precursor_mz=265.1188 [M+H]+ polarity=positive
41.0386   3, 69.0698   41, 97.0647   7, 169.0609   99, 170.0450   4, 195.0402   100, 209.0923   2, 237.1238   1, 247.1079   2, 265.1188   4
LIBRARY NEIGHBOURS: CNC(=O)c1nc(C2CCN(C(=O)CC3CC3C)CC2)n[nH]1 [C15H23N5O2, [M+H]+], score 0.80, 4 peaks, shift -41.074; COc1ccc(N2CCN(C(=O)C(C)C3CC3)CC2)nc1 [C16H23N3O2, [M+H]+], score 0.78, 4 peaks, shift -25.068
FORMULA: C13H16N2O4
SMILES: COC(=O)c1cnc(NC(=O)C(C)C2CC2)c(O)c1
INSTRUMENT: Orbitrap ID-X
COLLISION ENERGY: NCE 30
